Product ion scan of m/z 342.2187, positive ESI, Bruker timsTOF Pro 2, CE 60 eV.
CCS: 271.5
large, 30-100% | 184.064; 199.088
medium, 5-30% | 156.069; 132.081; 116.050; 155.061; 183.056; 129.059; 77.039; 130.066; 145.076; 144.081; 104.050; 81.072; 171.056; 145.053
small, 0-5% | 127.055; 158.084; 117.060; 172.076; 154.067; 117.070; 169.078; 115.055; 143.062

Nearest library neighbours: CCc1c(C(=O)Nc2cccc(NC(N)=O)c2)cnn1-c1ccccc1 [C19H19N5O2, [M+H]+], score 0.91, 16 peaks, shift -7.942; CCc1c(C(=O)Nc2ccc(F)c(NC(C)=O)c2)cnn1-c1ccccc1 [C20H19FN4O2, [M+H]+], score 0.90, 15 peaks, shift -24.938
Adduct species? [M+H]+
Molecular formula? C20H27N3O2
Substructure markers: 77.039 = phenyl
Which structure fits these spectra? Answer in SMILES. CCc1c(C(=O)NCC2(O)CCCCCC2)cnn1-c1ccccc1
